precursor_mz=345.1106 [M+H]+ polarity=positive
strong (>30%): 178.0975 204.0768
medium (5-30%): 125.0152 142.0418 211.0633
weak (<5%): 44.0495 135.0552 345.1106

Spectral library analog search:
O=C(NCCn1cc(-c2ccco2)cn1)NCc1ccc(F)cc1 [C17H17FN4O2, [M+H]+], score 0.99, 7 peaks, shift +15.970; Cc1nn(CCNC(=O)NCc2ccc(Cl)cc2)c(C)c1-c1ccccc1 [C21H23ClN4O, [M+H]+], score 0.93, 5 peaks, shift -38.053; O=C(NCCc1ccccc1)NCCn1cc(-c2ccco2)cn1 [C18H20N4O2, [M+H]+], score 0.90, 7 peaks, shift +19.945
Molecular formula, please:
C17H17ClN4O2
Label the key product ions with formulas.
211.0633 C10H12ClN2O+; 204.0768 C10H10N3O2+; 178.0975 C9H12N3O+; 142.0418 C7H9ClN+; 125.0152 C7H6Cl+
The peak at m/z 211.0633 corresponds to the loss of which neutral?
C7H6N2O
Calculate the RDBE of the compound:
11
Which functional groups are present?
urea; benzene ring; furan; pyrazole; aryl chloride
Best-matching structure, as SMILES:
O=C(NCCn1cc(-c2ccoc2)cn1)NCc1ccc(Cl)cc1
MS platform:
Orbitrap ID-X
Energy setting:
NCE 20
